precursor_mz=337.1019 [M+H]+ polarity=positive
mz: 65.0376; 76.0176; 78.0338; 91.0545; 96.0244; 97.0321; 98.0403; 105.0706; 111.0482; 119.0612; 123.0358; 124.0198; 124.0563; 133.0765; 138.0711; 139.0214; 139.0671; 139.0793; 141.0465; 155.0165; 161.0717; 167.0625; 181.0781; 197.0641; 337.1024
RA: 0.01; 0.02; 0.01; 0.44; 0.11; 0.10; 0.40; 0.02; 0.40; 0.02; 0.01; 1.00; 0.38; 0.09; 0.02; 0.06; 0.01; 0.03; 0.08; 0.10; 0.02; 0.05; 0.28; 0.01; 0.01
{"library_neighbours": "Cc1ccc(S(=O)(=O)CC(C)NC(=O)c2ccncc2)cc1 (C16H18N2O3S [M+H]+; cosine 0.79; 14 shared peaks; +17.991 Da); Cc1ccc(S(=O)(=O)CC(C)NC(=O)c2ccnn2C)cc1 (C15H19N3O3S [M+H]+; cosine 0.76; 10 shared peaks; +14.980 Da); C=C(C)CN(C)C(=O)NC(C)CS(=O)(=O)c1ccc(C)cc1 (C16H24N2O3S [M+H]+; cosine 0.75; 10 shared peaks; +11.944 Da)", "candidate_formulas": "C16H17FN2O3S (+0.7 ppm), C11H20F4N2OS2 (-2.1 ppm), C12H13FN8OS (+8.7 ppm), C20H17O3P (+9.2 ppm), C12H18F5O3P (+9.7 ppm); 91 CHNOPSFCl formulas within 10 ppm", "formula": "C16H17FN2O3S", "precursor_ion": "C16H18FN2O3S+", "fragments": "181.0781 C9H10FN2O+; 155.0165 C7H7O2S+; 141.0465 C6H6FN2O+; 133.0765 C8H9N2+; 124.0198 C6H3FNO+; 98.0403 C5H5FN+; 96.0244 C5H3FN+; 91.0545 C7H7+", "smiles": "Cc1ccc(S(=O)(=O)CC(C)NC(=O)c2ccncc2F)cc1", "instrument": "Bruker timsTOF Pro 2", "collision_energy": "40 eV", "ccs": "183.2"}
